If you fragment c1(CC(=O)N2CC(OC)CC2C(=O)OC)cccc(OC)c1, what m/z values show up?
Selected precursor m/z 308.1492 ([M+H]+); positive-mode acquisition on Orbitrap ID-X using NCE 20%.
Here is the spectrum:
-----
- m/z 100.0755 (I=30)
- m/z 114.0911 (I=3)
- m/z 121.0647 (I=12)
- m/z 160.0967 (I=100)
- m/z 216.1022 (I=2)
- m/z 218.0215 (I=3)
- m/z 248.1282 (I=65)
- m/z 276.1235 (I=2)
- m/z 308.1464 (I=15)
-----
